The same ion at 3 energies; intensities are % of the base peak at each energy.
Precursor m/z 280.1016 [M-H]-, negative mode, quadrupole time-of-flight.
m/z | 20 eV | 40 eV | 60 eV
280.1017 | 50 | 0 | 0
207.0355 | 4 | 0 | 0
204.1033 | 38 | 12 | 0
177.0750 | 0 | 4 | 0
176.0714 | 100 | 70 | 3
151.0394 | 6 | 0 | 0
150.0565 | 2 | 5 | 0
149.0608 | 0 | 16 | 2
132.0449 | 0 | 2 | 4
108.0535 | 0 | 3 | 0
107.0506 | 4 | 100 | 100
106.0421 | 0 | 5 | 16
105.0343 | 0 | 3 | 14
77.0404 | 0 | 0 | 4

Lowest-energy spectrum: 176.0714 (C10H10NO2-) on top. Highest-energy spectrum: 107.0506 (C7H7O-) on top.
- Write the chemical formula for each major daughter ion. 204.1033 C12H14NO2-, 176.0714 C10H10NO2-, 149.0608 C9H9O2-, 107.0506 C7H7O-, 106.0421 C7H6O-, 105.0343 C7H5O-
- So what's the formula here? C14H19NO3S
- Output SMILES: Cc1ccc(O)c(C(=O)N2CCS(=O)CCC2C)c1
